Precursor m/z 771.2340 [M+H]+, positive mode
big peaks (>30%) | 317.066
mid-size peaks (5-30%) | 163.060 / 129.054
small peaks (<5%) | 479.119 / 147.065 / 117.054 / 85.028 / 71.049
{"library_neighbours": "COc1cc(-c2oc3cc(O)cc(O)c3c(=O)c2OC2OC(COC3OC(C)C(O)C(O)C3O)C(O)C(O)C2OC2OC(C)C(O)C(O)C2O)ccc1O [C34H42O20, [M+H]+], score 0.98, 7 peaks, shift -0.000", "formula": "C34H42O20", "precursor_ion": "C34H43O20+", "fragments": "317.066 C16H13O7+, 163.060 C6H11O5+, 129.054 C6H9O3+, 85.028 C4H5O2+", "class": "Flavonoids / Flavonoid glycosides", "np_class": "Shikimates and Phenylpropanoids > Flavonoids > Flavonols", "groups": "phenol; alcohol; methoxy; glycoside; benzene ring", "name": "Xanthorhamnin", "smiles": "COc1cc(O)c2c(=O)c(OC3OC(COC4OC(C)C(O)C(OC5OC(C)C(O)C(O)C5O)C4O)C(O)C(O)C3O)c(-c3ccc(O)c(O)c3)oc2c1", "reported_from": "Rhamnus saxatilis, Rhamnus disperma, Rhamnus cathartica", "instrument": "Orbitrap ID-X", "collision_energy": "20% (normalized)"}
